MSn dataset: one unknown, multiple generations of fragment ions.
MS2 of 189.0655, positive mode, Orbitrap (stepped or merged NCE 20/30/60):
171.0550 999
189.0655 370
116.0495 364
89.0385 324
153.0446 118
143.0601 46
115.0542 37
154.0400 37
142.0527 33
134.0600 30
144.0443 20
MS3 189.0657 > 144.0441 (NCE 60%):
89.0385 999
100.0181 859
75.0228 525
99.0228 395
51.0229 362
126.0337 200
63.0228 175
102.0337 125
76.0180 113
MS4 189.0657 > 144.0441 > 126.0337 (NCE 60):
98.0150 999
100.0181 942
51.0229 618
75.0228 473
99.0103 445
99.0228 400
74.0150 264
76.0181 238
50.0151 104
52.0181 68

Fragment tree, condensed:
C10H9N2O2+ -(CH3NO)-> C9H6NO+ -(H2O)-> C9H4N+
adduct: [M+H]+
formula: C10H8N2O2
smiles: O=C(O)c1ccccc1-c1cn[nH]c1
name: 2-(1H-pyrazol-4-yl)benzoic acid
